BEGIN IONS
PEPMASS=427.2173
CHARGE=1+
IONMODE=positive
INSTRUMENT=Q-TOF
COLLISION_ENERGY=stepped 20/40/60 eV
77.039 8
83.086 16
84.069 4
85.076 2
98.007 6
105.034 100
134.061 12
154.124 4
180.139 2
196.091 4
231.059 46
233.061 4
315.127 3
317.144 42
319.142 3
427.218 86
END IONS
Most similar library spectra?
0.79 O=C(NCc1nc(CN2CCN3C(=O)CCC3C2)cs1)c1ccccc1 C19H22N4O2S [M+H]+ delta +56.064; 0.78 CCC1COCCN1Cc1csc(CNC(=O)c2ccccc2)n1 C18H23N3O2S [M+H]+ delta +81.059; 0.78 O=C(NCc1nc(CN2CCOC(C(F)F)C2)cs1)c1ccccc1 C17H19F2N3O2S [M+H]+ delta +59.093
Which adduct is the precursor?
[M+H]+
Give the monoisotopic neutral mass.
426.2089
Chemical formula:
C23H30N4O2S
Enter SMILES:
O=C(NCc1nc(CN2CCN(C(=O)C3CCCCC3)CC2)cs1)c1ccccc1
